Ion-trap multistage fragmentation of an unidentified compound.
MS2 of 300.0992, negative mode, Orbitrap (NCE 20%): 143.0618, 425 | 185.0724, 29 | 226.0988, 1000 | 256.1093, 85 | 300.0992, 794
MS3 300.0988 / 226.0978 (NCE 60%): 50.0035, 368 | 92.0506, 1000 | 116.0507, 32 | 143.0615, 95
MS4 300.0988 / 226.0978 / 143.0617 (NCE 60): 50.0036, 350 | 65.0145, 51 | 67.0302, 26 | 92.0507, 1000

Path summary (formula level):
C15H14N3O4-, minus C2H2O3 gives C13H12N3O-, minus C4H5NO gives C9H7N2-
Which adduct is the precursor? [M-H]-. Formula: C15H15N3O4. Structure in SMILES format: C1(NC(=O)c2ccn(-c3ccccc3)n2)(C(=O)O)CCOC1.
